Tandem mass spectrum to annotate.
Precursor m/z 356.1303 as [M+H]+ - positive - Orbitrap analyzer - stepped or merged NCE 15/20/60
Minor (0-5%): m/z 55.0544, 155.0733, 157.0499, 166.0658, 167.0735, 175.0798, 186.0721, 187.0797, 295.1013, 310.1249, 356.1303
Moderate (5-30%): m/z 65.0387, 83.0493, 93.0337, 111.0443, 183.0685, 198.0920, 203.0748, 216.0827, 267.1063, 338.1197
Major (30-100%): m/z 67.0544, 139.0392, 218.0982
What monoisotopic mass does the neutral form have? 355.1220. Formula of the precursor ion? C20H19FNO4+. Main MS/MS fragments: 218.0982 C13H13FNO+, 139.0392 C7H7O3+, 67.0544 C5H7+. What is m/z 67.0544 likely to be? C5H7+. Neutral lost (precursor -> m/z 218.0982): C7H6O3. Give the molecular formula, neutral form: C20H18FNO4. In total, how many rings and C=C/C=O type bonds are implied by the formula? 12. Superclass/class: Benzenoids > Benzene and substituted derivatives > Biphenyls and derivatives. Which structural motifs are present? carboxylic acid, amide, methoxy, benzene ring, aryl fluoride. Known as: Vidofludimus. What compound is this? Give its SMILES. C1(C(=O)O)=C(C(=O)Nc2ccc(-c3cccc(OC)c3)cc2F)CCC1.
